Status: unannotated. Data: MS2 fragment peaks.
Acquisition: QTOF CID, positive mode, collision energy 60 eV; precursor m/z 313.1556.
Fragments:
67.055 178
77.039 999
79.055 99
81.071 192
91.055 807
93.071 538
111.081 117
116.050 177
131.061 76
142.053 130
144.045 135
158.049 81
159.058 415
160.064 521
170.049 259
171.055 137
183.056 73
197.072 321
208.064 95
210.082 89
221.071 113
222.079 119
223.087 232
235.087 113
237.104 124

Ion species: [M+H]+
Monoisotopic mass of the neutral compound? 312.1474
Molecular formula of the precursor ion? C18H21N2O3+
Elemental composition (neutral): C18H20N2O3
Candidate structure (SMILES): COc1ccc(NC(=O)C2(C)CC3CCC2O3)c2ncccc12
